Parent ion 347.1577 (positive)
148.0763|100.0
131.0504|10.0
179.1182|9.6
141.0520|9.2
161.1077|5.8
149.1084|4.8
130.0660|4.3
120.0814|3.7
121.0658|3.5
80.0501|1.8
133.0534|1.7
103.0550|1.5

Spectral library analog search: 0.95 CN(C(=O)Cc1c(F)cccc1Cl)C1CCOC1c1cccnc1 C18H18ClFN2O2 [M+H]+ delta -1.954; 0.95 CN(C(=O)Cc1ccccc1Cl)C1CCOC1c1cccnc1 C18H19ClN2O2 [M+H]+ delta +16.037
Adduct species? [M+H]+
Give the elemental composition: C19H20F2N2O2
Looking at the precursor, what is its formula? C19H21F2N2O2+
Proposed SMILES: c1(CCC(=O)N(C)C2CCOC2c2cccnc2)cccc(F)c1F
MS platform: Bruker timsTOF Pro 2
Collision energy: 40 eV
CCS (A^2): 171.6
